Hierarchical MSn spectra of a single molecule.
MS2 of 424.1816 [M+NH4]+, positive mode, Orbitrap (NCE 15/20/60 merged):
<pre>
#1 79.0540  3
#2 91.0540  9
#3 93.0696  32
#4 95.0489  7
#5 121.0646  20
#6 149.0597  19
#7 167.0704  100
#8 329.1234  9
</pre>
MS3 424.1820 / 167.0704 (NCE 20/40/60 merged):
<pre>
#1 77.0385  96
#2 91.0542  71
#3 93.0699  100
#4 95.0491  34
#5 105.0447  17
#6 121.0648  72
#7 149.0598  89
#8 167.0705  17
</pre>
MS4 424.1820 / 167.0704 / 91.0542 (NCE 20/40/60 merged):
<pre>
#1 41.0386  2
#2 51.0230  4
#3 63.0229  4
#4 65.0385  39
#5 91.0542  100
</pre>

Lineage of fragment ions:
C17H30NO11+, minus C8H19NO8 gives C9H11O3+, minus C2H4O3 gives C7H7+
MolecularFormula:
C17H26O11
What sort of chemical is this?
Terpene glycosides
Biosynthetic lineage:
Terpenoids / Monoterpenoids / Iridoids monoterpenoids
What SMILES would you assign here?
C1(O)C(CO)OC(OC2OC=CC3(O)C(O)CC(C)(OC(C)=O)C23)C(O)C1O
Record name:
8-O-Acetylharpagide
